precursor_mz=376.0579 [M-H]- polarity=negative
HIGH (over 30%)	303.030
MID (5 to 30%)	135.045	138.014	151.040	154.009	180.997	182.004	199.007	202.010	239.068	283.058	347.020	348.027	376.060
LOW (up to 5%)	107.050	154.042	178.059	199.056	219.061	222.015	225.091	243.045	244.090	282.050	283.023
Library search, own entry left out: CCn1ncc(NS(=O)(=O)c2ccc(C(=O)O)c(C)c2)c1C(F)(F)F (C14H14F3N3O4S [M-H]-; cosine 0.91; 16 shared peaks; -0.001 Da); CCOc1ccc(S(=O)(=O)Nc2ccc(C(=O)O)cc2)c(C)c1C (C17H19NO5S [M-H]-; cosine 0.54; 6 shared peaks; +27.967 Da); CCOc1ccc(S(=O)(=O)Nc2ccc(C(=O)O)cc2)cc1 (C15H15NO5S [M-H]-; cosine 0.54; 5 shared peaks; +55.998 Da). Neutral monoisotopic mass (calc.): 377.0657. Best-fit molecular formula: C14H14F3N3O4S. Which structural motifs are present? carboxylic acid, sulfonamide, benzene ring, pyrazole, trifluoromethyl. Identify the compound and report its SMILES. CCn1ncc(NS(=O)(=O)c2ccc(C(=O)O)cc2C)c1C(F)(F)F. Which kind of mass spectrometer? Bruker timsTOF Pro 2. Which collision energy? 40 eV. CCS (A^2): 176.2.
